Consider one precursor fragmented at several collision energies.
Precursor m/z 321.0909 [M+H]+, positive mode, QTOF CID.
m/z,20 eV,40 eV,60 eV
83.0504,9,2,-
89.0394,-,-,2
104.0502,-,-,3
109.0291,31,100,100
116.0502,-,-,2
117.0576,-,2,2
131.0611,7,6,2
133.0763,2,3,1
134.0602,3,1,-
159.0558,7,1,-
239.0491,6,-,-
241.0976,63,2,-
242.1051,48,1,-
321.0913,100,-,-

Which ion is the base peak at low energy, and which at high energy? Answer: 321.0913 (C15H17N2O4S+) and 109.0291 (C6H5O2+), respectively.
{"formula": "C15H16N2O4S", "smiles": "Cc1occc1C(=O)Nc1cccc2c1CCN2S(C)(=O)=O"}
